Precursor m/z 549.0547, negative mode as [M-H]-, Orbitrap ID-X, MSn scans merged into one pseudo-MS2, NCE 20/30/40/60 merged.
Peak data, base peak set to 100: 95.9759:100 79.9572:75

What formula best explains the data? C21H23BrN6O5S. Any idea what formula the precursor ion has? C21H22BrN6O5S-. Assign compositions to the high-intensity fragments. 95.9759 H2NO3S-; 79.9572 O3S-. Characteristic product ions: 79.9572 = SO3 radical anion. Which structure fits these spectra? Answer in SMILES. C1C(Nc2ncncc2C(=O)c2ccn(Cc3cccc(Br)c3)n2)CC(COS(N)(=O)=O)C1O.
